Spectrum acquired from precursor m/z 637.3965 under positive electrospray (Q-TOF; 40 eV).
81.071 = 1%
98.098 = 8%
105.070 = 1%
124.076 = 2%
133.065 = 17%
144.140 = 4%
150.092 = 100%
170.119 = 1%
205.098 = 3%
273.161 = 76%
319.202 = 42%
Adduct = [2M+H]+
Formula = C18H26N2O3
Fragments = 319.202 C18H27N2O3+; 273.161 C16H21N2O2+; 150.092 C9H12NO+
Groups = urea; benzene ring
Smiles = CCOC1CC(CCNC(=O)NC2COc3ccccc3C2)C1
